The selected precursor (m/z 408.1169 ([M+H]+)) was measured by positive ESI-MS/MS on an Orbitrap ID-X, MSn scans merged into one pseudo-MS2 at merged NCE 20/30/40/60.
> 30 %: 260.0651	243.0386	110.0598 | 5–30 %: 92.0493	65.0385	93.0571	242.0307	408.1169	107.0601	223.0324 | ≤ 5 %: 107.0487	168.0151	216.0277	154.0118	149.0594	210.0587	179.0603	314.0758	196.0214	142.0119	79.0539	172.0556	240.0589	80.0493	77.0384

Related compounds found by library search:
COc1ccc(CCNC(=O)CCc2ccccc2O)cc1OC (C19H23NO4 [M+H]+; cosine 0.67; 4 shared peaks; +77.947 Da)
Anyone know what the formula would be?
C22H18FN3O2S
Elucidated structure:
O=C(CCOc1ccccc1)N(Cc1ccccn1)c1nc2c(F)cccc2s1
